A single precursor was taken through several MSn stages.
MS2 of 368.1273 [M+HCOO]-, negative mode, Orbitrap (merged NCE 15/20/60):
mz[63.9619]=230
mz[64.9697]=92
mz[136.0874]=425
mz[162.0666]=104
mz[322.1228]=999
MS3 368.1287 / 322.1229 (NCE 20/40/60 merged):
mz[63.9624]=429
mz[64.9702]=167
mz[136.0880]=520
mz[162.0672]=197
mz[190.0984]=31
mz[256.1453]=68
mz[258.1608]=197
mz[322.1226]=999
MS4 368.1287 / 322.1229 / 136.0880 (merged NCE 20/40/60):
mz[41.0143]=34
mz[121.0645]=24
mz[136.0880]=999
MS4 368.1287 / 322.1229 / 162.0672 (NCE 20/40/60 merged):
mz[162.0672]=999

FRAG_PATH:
C16H22N3O5S-, minus CH2O2 gives C15H20N3O3S-, minus C8H10O3S gives C7H10N3-
C16H22N3O5S-, minus CH2O2 gives C15H20N3O3S-, minus C7H12O2S gives C8H8N3O-
Formula	C15H21N3O3S
Smiles	C1CS(=O)(=O)CCC12CC2C(=O)Nc1n[nH]c(C2CC2)c1C
